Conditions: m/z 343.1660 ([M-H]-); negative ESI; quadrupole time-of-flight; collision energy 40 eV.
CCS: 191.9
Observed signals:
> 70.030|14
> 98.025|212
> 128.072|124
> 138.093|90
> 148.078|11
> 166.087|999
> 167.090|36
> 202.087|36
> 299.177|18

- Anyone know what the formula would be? C19H24N2O4
- What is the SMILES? CC(c1ccccc1)N1CC(C(=O)N2CCCC(C(=O)O)C2)CC1=O
- Identity: 1-[5-oxo-1-(1-phenylethyl)pyrrolidine-3-carbonyl]piperidine-3-carboxylic acid
